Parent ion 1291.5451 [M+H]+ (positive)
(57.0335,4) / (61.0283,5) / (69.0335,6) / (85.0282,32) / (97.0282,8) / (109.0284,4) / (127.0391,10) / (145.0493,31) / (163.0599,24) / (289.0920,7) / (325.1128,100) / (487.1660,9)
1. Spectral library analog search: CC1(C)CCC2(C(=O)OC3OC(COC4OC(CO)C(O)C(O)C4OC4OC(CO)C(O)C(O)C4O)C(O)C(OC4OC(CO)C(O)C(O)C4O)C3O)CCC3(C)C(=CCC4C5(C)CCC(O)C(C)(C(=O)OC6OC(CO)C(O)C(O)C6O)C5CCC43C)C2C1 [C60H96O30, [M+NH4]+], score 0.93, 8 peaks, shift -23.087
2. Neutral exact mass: 1290.5364
3. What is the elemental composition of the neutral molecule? C56H90O33
4. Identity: Rebaudioside m
5. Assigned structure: C123CCC4C(C)(C(=O)OC5OC(CO)C(O)C(OC6OC(CO)C(O)C(O)C6O)C5OC5OC(CO)C(O)C(O)C5O)CCCC4(C)C1CCC(OC1OC(CO)C(O)C(OC4OC(CO)C(O)C(O)C4O)C1OC1OC(CO)C(O)C(O)C1O)(C2)C(=C)C3
6. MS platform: Orbitrap ID-X, MSn scans merged into one pseudo-MS2
7. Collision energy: NCE 15/20/40/60 merged
